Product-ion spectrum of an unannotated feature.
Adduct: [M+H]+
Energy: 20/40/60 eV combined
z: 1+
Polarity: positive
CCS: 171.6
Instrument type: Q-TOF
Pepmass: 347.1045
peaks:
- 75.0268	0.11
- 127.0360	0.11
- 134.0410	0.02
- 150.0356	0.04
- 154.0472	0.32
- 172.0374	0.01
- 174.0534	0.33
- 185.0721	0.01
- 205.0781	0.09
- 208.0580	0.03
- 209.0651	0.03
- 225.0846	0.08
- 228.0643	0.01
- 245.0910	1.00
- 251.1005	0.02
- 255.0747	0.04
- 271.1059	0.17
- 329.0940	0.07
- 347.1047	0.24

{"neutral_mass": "346.0963", "formula": "C15H17F3N2O2S", "rdbe": "7", "groups": "amide; lactam; thioether; benzene ring; trifluoromethyl", "smiles": "CSC(C)C(=O)NC1CCN(c2ccccc2C(F)(F)F)C1=O", "name": "2-(methylsulfanyl)-N-{2-oxo-1-[2-(trifluoromethyl)phenyl]pyrrolidin-3-yl}propanamide"}
